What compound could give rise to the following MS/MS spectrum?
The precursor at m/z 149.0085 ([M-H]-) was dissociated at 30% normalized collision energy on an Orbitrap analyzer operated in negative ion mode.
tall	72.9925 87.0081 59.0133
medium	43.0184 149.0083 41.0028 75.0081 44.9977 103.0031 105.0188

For [M-H]- the neutral molecule weighs 149.0085 + 1.0073 = 150.0158.
Exam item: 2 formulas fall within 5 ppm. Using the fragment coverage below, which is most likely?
C4H6O6 -4.4 ppm, 100%
C5H7FO2S +4.7 ppm, 29%
The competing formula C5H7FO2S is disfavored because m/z 72.9925, explained by C4H6O6 as C2HO3-, is not a subformula ion of it.
The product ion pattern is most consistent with C4H6O6 (mass error -4.4 ppm, RDBE 2).
Peak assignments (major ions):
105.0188 C3H5O4-, loss of carbon dioxide (CO2)
103.0031 C3H3O4-, loss of formic acid (or H2O + CO) (CH2O2)
87.0081 C3H3O3-, loss of CH2O3
75.0081 C2H3O3-, loss of C2H2O3
72.9925 C2HO3-, loss of C2H4O3
59.0133 C2H3O2-, loss of C2H2O4; acetate or sugar cross-ring ion
44.9977 CHO2-, loss of C3H4O4
43.0184 C2H3O-, loss of C2H2O5
41.0028 C2HO-, loss of C2H4O5
Origin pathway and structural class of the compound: Fatty acids / Fatty Acids and Conjugates / Hydroxy fatty acids
Which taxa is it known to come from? Punica granatum, Vitis vinifera, Tamarindus indica, Phaseolus vulgaris, among others
On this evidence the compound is Tartaric acid (C4H6O6), SMILES O=C(O)C(O)C(O)C(=O)O.
